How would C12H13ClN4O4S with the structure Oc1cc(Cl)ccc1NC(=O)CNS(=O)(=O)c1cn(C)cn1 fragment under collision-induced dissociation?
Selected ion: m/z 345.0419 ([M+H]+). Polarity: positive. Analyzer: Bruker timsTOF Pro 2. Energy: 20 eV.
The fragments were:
83.0599,0.41 C4H7N2+
129.0123,0.09 C4H5N2OS+
145.0071,0.12 C4H5N2O2S+
147.0224,0.09 C4H7N2O2S+
163.0167,0.08
174.0334,0.87 C5H8N3O2S+
327.0324,0.09 C12H12ClN4O3S+
345.0424,1.00 C12H14ClN4O4S+
Collision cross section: 178.4
